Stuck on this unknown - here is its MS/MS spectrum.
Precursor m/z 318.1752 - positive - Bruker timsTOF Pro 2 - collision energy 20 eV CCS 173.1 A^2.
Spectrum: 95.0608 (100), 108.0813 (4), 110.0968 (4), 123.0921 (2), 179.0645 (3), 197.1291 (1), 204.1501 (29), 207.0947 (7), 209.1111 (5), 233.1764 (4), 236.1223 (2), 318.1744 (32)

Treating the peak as [M+H]+ leaves a neutral of 318.1752 - 1.0073 = 317.1679 Da.
At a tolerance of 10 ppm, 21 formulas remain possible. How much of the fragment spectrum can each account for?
C16H23N5S +1.6 ppm, 99%
C13H24FN5OS -2.0 ppm, 100%
C13H21F2N5O2 +5.0 ppm, 100%
Parsimony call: C16H23N5S (+1.6 ppm, RDBE 8) beats C13H21F2N5O2, which covers the fragments equally but needs more heteroatom kinds.
Can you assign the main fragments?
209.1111 C11H17N2S+, loss of C5H7N3
207.0947 C11H15N2S+, loss of C5H9N3
204.1501 C12H18N3+, loss of C4H6N2S
110.0968 C7H12N+, loss of C9H12N4S
95.0608 C5H7N2+, loss of C11H17N3S
Structural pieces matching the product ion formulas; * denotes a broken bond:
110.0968 *C1CC12CCNCC2
95.0608 *Cc1cnn(C)c1
In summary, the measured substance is Cn1cc(CN(Cc2nccs2)C2CC23CCNCC3)cn1, of composition C16H23N5S.
